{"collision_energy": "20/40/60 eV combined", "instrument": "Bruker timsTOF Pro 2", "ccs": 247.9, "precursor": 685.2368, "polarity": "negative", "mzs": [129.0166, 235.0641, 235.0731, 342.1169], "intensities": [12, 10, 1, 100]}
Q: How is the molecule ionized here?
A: [2M-H]-
Q: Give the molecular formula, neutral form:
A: C16H19F2NO5
Q: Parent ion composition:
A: C32H37F4N2O10-
